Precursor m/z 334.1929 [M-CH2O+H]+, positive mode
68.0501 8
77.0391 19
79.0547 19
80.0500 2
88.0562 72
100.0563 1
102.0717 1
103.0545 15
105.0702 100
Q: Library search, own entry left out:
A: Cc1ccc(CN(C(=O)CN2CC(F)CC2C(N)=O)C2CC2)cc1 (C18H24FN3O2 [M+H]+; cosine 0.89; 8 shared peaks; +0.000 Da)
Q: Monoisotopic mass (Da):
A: 363.1947
Q: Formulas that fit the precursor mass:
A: C16H30ClF4NO (+2.7 ppm), C14H27ClFN7O (+3.4 ppm), C22H25N3O2 (+4.2 ppm); 41 CHNOPSFCl formulas within 10 ppm
Q: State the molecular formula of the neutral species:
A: C22H25N3O2
Q: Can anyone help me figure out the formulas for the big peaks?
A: 105.0702 C8H9+, 103.0545 C8H7+, 79.0547 C6H7+, 77.0391 C6H5+
Q: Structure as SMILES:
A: Cc1ccc2c(c1)nc(CNC(=O)C1(c3ccccc3)CCOCC1)n2C
Q: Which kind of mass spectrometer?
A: Bruker timsTOF Pro 2
Q: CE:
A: 60 eV
